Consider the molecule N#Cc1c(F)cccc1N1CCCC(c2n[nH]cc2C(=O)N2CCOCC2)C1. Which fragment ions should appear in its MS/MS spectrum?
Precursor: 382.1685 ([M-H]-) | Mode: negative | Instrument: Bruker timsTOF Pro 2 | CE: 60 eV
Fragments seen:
strong (>30%): 135.037 [C7H4FN2-] 148.052 121.077 [C7H9N2-]
medium (5-30%): 108.032 115.031 206.094 [C10H12N3O2-] 133.039 [C7H5N2O-] 234.123 [C12H16N3O2-] 80.037 [C4H4N2-] 162.068 [C8H8N3O-] 176.083 [C9H10N3O-] 111.019 163.076 253.051 232.108 [C12H14N3O2-] 125.036 106.052
weak (<5%): 228.081 327.123 174.068
Ion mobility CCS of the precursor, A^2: 204.5
